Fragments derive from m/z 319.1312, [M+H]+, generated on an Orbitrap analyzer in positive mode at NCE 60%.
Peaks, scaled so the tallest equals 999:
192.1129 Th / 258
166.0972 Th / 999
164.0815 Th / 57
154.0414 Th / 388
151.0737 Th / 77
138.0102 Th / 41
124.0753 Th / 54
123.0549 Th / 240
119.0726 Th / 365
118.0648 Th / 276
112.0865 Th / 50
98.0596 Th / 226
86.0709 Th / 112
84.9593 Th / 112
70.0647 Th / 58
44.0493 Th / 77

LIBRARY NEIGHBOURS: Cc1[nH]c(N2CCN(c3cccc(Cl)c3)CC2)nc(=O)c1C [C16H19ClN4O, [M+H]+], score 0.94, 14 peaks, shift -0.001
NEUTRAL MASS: 318.1247
CANDIDATE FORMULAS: C11H24FO7P (-1.4 ppm), C19H17F3O (+2.4 ppm), C11H24F2N2O2S2 (-2.5 ppm), C16H19ClN4O (-2.6 ppm); 31 CHNOPSFCl formulas within 5 ppm
FORMULA: C16H19ClN4O
SMILES: c1(Cl)ccccc1N1CCN(c2nc(=O)cc(CC)[nH]2)CC1
